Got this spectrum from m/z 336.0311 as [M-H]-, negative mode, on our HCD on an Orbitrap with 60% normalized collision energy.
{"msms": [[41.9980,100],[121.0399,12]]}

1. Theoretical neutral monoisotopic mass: 337.0385
2. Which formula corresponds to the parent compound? C15H13Cl2N3O2
3. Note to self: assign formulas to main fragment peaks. 41.9980 CNO-
4. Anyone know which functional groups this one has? amide; benzene ring; pyridine; aryl chloride
5. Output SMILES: O=C(NCCNC(=O)c1ccc(Cl)c(Cl)c1)c1ccncc1
